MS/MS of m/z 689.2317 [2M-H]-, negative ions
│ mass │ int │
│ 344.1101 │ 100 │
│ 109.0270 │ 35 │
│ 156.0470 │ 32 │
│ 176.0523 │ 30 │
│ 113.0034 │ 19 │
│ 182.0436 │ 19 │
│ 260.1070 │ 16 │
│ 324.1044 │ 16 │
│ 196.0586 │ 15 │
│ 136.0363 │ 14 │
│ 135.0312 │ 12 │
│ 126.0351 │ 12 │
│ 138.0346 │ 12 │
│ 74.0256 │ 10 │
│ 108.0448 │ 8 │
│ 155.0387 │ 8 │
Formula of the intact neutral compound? C16H18F3NO4. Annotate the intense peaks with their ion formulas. 196.0586 C7H9F3NO2-; 182.0436 C6H7F3NO2-; 176.0523 C7H8F2NO2-; 136.0363 C5H5F3N-; 109.0270 C4H4F3-. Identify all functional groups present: carboxylic acid, amide, benzene ring, pyrrolidine, trifluoromethyl. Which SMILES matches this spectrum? N1(C(=O)COCCc2ccccc2)CC(C(=O)O)C(C(F)(F)F)C1. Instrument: Bruker timsTOF Pro 2. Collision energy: 60 eV. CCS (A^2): 258.8.
